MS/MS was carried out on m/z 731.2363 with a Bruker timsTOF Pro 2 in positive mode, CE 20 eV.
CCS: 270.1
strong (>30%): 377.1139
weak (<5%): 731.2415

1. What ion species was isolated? [2M+Na]+
2. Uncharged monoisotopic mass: 354.1241
3. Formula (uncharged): C17H15FN6O2
